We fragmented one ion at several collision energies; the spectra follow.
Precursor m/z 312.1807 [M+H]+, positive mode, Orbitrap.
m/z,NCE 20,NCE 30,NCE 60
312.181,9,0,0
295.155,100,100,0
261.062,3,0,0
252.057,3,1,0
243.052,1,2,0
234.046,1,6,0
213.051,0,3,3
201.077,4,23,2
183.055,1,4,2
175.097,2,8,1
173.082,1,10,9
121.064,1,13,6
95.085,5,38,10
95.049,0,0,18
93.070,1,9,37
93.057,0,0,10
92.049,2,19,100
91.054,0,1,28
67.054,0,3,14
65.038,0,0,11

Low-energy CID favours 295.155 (C17H19N4O+), whereas high-energy CID favours 92.049 (C6H6N+).
{"formula": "C17H21N5O", "smiles": "NC1CC2CC(C(=O)Nc3cnn(Cc4cccnc4)c3)CC12"}
